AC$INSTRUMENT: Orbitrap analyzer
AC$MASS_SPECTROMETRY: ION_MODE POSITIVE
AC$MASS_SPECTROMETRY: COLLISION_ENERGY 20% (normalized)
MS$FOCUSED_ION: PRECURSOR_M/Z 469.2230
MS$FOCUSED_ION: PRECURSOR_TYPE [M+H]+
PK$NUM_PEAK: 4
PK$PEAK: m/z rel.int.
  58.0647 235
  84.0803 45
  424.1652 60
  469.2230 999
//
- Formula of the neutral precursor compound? C28H28N4O3
- State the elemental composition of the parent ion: C28H29N4O3+
- Structure, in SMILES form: CN(C)CC1CCn2cc(c3ccccc32)C2=C(C(=O)NC2=O)c2cn(c3ccccc23)CCO1
- Library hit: Ruboxistaurin
